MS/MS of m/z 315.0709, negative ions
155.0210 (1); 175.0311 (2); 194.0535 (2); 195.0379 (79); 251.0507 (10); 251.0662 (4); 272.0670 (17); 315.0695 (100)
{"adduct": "[M-H]-", "candidate_formulas": "C15H10F2N4O2 (+3.1 ppm), C8H21N4O3PS2 (-3.5 ppm), C9H21ClN4O2S2 (-4.0 ppm), C12H17ClN4O2S (+6.7 ppm), C13H18FN2O2PS (-9.1 ppm); 65 CHNOPSFCl formulas within 10 ppm", "formula": "C15H10F2N4O2", "smiles": "NC(=O)c1cncc(Oc2nc(C(F)F)nc3ccccc23)c1", "name": "5-{[2-(difluoromethyl)quinazolin-4-yl]oxy}pyridine-3-carboxamide", "instrument": "Bruker timsTOF Pro 2", "collision_energy": "stepped 20/40/60 eV", "ccs": "167.1"}
